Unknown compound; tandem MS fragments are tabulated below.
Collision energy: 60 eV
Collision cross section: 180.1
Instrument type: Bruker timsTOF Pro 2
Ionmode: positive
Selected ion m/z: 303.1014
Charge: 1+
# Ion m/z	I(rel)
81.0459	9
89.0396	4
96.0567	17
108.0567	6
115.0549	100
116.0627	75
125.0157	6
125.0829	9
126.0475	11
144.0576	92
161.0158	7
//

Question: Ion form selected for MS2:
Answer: [M+H]+
Question: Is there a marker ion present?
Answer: 125.0157 = chlorobenzyl
Question: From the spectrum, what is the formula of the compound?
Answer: C15H15ClN4O
Question: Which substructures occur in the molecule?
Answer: amide, aniline nitrogen, benzene ring, pyrimidine, aryl chloride
Question: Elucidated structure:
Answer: Nc1ccnc(CNC(=O)C2CC2c2cccc(Cl)c2)n1
